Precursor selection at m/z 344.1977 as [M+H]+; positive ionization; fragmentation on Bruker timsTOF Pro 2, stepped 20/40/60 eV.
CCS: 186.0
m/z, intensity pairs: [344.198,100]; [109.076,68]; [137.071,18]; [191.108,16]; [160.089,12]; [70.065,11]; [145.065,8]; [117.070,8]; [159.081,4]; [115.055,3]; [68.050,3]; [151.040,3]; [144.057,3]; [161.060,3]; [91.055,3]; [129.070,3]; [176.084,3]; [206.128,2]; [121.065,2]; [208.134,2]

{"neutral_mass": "343.1896", "precursor_ion": "C19H26N3O3+", "fragments": "191.108 C12H15O2+; 137.071 C7H9N2O+; 109.076 C6H9N2+", "diagnostic_ions": "70.065 = pyrrolinium (proline/pyrrolidine immonium)", "formula": "C19H25N3O3", "rdbe": "9", "groups": "amide, methoxy, benzene ring, pyrrolidine, pyrazole", "smiles": "COc1ccc(C2CCCN2C(=O)Cc2c(C)n[nH]c2C)cc1OC"}
